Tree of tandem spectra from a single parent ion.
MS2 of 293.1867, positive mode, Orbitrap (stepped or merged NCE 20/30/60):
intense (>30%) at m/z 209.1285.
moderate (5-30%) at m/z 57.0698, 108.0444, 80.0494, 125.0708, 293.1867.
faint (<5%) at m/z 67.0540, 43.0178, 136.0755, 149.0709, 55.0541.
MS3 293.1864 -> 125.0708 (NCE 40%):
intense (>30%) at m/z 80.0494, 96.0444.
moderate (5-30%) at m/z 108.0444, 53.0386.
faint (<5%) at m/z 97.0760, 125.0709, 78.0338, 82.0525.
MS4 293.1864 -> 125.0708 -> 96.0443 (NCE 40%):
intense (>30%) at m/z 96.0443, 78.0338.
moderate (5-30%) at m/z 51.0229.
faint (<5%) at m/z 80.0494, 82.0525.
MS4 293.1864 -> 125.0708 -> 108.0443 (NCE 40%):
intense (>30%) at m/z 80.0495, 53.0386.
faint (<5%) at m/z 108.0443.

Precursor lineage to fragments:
C16H25N2O3+ -(C10H16O2)-> C6H9N2O+ -(CH3N)-> C5H6NO+
C16H25N2O3+ -(C10H16O2)-> C6H9N2O+ -(H3N)-> C6H6NO+
1. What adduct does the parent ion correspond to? [M+H]+
2. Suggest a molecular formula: C16H24N2O3
3. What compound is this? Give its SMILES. n1ccc(CNC(=O)C(C)(C)C)cc1OC1CCOCC1
